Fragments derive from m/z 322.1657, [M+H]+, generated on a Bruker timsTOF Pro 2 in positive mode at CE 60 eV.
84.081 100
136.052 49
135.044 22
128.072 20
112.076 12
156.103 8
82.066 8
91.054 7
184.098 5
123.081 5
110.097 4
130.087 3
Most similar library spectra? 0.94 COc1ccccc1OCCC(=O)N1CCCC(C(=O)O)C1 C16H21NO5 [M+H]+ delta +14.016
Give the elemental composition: C17H23NO5
Compound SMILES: COc1cc(C)ccc1OCCC(=O)N1CCCC(C(=O)O)C1
